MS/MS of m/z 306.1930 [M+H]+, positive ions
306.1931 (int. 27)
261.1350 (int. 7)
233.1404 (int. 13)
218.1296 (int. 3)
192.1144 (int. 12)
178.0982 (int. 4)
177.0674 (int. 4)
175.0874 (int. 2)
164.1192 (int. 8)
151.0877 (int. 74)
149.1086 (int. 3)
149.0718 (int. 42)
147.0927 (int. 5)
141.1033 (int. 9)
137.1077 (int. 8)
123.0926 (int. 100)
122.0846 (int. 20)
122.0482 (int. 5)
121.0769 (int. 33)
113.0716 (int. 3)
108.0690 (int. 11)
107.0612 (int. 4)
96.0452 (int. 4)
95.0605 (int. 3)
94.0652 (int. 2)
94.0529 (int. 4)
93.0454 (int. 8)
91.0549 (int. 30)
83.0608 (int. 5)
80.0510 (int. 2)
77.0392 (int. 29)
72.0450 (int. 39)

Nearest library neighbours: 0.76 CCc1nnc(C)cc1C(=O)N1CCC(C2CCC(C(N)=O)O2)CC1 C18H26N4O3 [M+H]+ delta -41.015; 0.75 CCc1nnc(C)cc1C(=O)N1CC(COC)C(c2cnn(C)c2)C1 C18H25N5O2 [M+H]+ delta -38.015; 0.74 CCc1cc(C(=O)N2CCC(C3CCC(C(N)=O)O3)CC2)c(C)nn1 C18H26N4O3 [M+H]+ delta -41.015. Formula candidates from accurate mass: C15H23N5O2 (+1.8 ppm), C10H23F4N5O (+6.1 ppm), C14H27NO6 (+6.2 ppm); 10 CHNOPSFCl formulas within 10 ppm. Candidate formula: C15H23N5O2. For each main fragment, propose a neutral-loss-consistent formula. 151.0877 C8H11N2O+, 149.0718 C8H9N2O+, 123.0926 C7H11N2+. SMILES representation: CCc1cc(C(=O)N2CCN(C(=O)N(C)C)CC2)c(C)nn1. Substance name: 4-(6-ethyl-3-methylpyridazine-4-carbonyl)-N,N-dimethylpiperazine-1-carboxamide. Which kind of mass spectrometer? Bruker timsTOF Pro 2. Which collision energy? 40 eV. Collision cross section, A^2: 170.9.
